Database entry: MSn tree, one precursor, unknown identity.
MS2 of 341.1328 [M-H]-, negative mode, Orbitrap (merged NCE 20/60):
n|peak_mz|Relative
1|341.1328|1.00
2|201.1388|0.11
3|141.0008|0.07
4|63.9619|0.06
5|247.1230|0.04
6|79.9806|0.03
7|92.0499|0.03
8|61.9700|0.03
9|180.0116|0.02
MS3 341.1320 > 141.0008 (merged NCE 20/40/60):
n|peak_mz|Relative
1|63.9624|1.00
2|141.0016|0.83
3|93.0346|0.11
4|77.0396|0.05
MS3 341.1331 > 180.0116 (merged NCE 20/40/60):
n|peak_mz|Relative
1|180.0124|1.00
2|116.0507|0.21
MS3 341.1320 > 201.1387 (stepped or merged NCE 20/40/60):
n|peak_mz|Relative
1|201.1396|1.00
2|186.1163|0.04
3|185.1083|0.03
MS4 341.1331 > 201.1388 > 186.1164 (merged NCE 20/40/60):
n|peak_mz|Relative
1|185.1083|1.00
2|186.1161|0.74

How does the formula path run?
C19H21N2O2S- -(C13H16N2)-> C6H5O2S-
C19H21N2O2S- -(C6H4O2S)-> C13H17N2- -(CH3)-> C12H14N2-
Molecular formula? C19H22N2O2S. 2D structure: CC(C)c1cccc(C(C)C)c1NC1=NS(=O)(=O)c2ccccc21.
